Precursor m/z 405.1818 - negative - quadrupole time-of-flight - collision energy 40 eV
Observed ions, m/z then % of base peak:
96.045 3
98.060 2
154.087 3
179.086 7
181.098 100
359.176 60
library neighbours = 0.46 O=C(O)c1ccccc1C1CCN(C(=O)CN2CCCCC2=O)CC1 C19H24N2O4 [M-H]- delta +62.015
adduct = [M+HCOO]-
formula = C23H24N2O2
precursor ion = C24H25N2O4-
neutral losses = CH2O2 (formic acid from the adduct) to 359.176
smiles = O=C1CCCC(C(=O)NCC2CC3c4ccccc4C2c2ccccc23)N1
